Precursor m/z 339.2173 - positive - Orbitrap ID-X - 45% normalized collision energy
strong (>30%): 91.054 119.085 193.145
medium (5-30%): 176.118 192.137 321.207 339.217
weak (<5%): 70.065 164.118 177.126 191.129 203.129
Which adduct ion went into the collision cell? [M+H]+. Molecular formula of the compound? C20H26N4O. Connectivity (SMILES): CCC(C(=O)NCc1cc(C)nc(N2CCCC2)n1)c1ccccc1.
